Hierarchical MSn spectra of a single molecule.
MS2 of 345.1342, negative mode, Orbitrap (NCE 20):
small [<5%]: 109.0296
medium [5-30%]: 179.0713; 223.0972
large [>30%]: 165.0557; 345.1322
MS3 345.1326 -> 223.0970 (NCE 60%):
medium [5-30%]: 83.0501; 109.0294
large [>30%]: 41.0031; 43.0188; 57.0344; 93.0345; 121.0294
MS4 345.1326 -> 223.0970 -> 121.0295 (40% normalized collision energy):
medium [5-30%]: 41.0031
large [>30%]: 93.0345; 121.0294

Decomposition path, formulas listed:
C19H21O6- -(C7H6O2)-> C12H15O4- -(C5H10O2)-> C7H5O2-
Adduct	[M-H]-
Formula	C19H22O6
Smiles	O=C(CCc1ccc(O)c(O)c1)CCC(O)Cc1ccc(O)c(O)c1
